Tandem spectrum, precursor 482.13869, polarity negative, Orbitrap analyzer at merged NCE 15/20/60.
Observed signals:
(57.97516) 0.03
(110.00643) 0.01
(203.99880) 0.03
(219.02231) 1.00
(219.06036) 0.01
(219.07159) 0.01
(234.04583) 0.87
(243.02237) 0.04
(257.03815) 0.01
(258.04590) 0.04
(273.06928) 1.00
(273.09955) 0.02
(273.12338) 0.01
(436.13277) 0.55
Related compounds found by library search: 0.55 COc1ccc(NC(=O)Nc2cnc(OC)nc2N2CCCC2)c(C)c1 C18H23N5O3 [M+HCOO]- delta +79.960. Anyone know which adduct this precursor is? [M+HCOO]-. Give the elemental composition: C23H23N3O4S. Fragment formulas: 436.13277 C23H22N3O4S-, 273.06928 C14H13N2O2S-, 243.02237 C12H7N2O2S-. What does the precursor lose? CH2O2 (formic acid from the adduct) to 436.13277. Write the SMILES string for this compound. CCOc1ccccc1NC(=O)Cc1csc2nc(-c3ccc(OC)c(OC)c3)cn12. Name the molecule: 2-[6-(3,4-DIMETHOXYPHENYL)IMIDAZO[2,1-B][1,3]THIAZOL-3-YL]-N-(2-ETHOXYPHENYL)ACETAMIDE.
